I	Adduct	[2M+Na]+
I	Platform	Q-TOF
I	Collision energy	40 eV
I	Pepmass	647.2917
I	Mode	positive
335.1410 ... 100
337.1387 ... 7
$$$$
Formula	C15H24N2O3S
